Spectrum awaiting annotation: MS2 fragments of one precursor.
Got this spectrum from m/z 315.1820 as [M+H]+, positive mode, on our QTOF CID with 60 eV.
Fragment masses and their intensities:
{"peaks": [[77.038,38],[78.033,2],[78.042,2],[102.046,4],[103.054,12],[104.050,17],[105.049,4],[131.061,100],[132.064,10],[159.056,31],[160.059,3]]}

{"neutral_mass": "314.1743", "precursor_ion": "C17H23N4O2+", "fragments": "159.056 C9H7N2O+, 131.061 C8H7N2+, 77.038 C6H5+", "diagnostic_ions": "77.038 = phenyl", "formula": "C17H22N4O2", "rdbe": "9", "groups": "amide; benzene ring; pyrrolidine; pyrazole", "smiles": "c1(C(=O)NC2CCN(C(=O)C(C)C)C2)ccc2[nH]ncc2c1C"}
